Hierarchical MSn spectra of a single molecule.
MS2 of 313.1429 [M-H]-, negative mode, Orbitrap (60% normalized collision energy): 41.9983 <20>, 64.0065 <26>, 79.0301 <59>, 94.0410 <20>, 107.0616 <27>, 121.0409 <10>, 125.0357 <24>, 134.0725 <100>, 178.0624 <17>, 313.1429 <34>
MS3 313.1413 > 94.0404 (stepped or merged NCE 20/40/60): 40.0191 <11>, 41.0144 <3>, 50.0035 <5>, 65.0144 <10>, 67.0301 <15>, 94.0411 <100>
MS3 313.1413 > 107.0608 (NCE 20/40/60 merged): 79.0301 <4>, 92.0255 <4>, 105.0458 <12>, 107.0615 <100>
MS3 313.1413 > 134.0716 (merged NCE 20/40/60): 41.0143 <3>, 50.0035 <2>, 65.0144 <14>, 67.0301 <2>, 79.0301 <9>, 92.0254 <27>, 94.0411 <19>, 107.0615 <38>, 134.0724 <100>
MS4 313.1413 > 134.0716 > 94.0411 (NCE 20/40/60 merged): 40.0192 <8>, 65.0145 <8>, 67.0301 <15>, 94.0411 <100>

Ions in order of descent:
C15H17N6O2- -(C11H13N3O2)-> C4H4N3-
C15H17N6O2- -(C9H10N4O2)-> C6H7N2-
C15H17N6O2- -(C8H9N3O2)-> C7H8N3- -(C3H4)-> C4H4N3-
1. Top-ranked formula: C15H18N6O2
2. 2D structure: Cn1c(=O)cc(N2CC3CN(c4ccncn4)CC3C2)[nH]c1=O
